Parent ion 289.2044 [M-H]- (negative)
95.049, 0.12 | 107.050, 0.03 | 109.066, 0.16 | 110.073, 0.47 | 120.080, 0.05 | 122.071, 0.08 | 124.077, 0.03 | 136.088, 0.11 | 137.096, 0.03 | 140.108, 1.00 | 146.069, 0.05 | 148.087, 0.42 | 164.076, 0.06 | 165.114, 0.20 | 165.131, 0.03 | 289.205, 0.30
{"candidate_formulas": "C14H31N2O2P (-2.2 ppm), C15H31ClN2O (-2.8 ppm), C16H26N4O (+3.5 ppm), C13H30N4OS (-8.1 ppm); 8 CHNOPSFCl formulas within 10 ppm", "formula": "C16H26N4O", "fragments": "136.088 C7H10N3-; 124.077 C7H10NO-; 110.073 C5H8N3-; 109.066 C7H9O-; 107.050 C7H7O-", "smiles": "CCc1nc2n(n1)CC(NC(=O)C1CCCCC1C)CC2", "name": "N-{2-ethyl-5H,6H,7H,8H-[1,2,4]triazolo[1,5-a]pyridin-6-yl}-2-methylcyclohexane-1-carboxamide", "instrument": "Bruker timsTOF Pro 2", "collision_energy": "40 eV", "ccs": "179.3"}
